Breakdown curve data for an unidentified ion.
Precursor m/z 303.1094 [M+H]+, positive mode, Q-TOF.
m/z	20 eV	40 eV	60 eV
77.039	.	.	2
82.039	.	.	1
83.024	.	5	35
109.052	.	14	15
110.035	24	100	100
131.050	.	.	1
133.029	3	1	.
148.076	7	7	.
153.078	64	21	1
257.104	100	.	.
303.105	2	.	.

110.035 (C4H4N3O+) becomes the base peak at high energy, while 257.104 (C13H13N4O2+) holds that role at low energy.
1. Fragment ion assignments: 257.104 C13H13N4O2+, 153.078 C6H9N4O+, 110.035 C4H4N3O+, 109.052 C4H5N4+
2. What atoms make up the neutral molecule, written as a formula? C14H14N4O4
3. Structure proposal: Cn1ncc(C(=O)N2CCOc3ccccc3C2C(=O)O)n1
